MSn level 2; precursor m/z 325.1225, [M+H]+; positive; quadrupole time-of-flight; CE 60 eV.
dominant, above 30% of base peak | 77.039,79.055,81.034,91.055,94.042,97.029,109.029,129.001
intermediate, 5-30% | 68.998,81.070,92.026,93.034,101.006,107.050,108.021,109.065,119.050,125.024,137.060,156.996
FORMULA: C15H20N2O4S
SMILES: CCOc1ccc(OCC)c(S(=O)(=O)n2nc(C)cc2C)c1
